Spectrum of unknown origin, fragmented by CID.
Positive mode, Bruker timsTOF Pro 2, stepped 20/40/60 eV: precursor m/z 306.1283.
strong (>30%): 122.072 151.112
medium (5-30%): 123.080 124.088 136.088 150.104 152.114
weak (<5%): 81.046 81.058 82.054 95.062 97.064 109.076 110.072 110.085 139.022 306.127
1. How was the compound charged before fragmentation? [M+H]+
2. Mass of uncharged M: 305.1198
3. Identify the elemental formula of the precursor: C15H20N3O2S+
4. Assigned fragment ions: 150.104 C8H12N3+, 136.088 C7H10N3+, 124.088 C6H10N3+, 122.072 C6H8N3+
5. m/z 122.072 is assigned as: C6H8N3+
6. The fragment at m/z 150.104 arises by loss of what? C7H8O2S
7. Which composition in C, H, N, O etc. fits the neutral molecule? C15H19N3O2S
8. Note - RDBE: 8
9. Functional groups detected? methoxy, benzene ring
10. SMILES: COc1ccc(S(=O)Cc2nnc(C3CCC3)n2C)cc1
11. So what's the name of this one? 3-cyclobutyl-5-[(4-methoxybenzenesulfinyl)methyl]-4-methyl-4H-1,2,4-triazole
